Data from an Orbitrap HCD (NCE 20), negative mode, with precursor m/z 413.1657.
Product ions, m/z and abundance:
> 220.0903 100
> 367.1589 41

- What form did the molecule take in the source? [M+HCOO]-
- Formulas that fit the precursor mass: C14H23F3N4O4 (+1.0 ppm), C20H24N4OS (+1.1 ppm), C9H24ClF3N8O2 (+3.3 ppm), C18H29N2O2PS (-3.4 ppm), C14H27Cl2FN6 (+4.5 ppm); 33 CHNOPSFCl formulas within 5 ppm
- What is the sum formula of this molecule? C20H24N4OS
- In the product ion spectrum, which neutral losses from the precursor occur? CH2O2 (formic acid from the adduct) to 367.1589
- Calc. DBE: 11
- Proposed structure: CSCCC(NC(=O)NCCc1ccccc1)c1nc2ccccc2[nH]1
